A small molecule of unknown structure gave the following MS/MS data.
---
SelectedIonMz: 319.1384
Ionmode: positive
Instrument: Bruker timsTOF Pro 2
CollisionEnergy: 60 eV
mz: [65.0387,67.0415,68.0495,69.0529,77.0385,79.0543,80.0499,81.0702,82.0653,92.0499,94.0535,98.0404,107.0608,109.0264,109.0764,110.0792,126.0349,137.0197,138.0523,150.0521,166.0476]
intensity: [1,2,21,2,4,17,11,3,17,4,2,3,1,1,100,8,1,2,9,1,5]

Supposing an [M+H]+ ion, M works out to 319.1384 - 1.0073 = 318.1311 Da.
Of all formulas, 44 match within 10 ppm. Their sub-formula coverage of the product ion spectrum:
C13H17F3N4O2 +2.4 ppm, 99%
C13H20F2N4OS -4.6 ppm, 99%
C16H16F2N4O +6.0 ppm, 99%
The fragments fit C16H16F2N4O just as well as C13H17F3N4O2, but the true formula is C13H17F3N4O2 (+2.4 ppm, RDBE 6).
Candidate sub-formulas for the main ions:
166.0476 C6H7F3NO+, loss of C7H11N3O
138.0523 C5H7F3N+, loss of C8H11N3O2
109.0764 C6H9N2+, loss of C7H9F3N2O2
92.0499 C6H6N+, loss of C7H12F3N3O2
82.0653 C5H8N+, loss of C8H10F3N3O2
80.0499 C5H6N+, loss of C8H12F3N3O2
68.0495 C4H6N+, loss of C9H12F3N3O2
Result: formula C13H17F3N4O2, SMILES Cc1cc(C)n(CC(=O)N2CC(C(N)=O)C(C(F)(F)F)C2)n1
